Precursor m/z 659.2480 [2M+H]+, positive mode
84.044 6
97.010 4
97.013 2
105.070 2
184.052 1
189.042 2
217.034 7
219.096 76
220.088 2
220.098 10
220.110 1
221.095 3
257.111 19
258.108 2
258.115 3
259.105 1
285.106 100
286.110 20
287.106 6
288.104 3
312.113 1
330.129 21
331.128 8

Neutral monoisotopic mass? 329.1198. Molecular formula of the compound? C17H19N3O2S. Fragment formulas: 285.106 C16H17N2OS+; 257.111 C15H17N2S+; 219.096 C12H15N2S+. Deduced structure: Cc1cccc(Cc2sc(NC(=O)C3CCC(=O)N3)nc2C)c1. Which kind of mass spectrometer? Bruker timsTOF Pro 2. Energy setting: 60 eV. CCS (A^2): 265.8.
